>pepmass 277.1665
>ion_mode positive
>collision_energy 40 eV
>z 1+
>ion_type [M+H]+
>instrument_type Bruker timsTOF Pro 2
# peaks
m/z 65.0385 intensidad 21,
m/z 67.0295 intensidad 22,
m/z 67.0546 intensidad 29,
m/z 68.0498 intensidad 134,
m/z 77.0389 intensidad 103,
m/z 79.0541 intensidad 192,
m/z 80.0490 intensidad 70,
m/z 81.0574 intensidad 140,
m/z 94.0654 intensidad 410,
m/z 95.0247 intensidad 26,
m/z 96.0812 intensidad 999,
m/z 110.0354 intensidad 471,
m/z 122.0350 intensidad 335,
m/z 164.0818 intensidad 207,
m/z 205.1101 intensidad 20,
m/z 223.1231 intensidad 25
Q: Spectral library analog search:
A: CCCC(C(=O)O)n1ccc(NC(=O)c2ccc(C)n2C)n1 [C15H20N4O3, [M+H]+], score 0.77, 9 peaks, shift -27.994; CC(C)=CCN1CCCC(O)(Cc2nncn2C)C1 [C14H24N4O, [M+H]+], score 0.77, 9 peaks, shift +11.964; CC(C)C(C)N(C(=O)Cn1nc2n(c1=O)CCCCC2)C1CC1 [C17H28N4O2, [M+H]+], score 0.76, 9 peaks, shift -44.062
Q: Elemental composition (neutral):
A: C14H20N4O2
Q: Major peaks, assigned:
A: 164.0818 C8H10N3O+, 122.0350 C5H4N3O+, 110.0354 C4H4N3O+, 96.0812 C6H10N+, 94.0654 C6H8N+, 81.0574 C5H7N+, 79.0541 C6H7+, 68.0498 C4H6N+
Q: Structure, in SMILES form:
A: O=C(Nc1cnn(CC2CC2)c1)N1CC(O)C2(CC2)C1
